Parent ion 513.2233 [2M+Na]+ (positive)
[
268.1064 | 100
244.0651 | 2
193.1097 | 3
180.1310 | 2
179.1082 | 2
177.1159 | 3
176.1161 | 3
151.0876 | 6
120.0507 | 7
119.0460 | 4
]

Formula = C13H15N3O2
Fragments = 268.1064 C13H15N3NaO2+
Groups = amide; methoxy; benzene ring; pyrazole
Smiles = COc1ccccc1CC(=O)Nc1ccn(C)n1
Instrument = Bruker timsTOF Pro 2
Collision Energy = 60 eV
Ccs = 226.4
